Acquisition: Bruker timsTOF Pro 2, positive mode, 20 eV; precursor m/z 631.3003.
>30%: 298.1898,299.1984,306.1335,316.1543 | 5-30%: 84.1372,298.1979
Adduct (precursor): [2M+H]+
Neutral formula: C18H21NO4
